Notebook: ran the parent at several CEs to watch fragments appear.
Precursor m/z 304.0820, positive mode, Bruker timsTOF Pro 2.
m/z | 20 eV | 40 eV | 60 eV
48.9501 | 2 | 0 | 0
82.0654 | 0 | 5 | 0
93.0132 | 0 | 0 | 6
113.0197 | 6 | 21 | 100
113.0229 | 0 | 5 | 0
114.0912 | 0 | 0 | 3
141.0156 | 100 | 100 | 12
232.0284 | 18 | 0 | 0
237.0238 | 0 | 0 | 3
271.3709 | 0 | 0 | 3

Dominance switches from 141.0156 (C7H3F2O+) to 113.0197 (C6H3F2+) across the collision energy range.
Question: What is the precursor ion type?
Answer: [M+H]+
Question: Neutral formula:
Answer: C13H15F2NO3S
Question: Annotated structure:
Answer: CC1C(C)S(=O)(=O)CCN1C(=O)c1cc(F)cc(F)c1
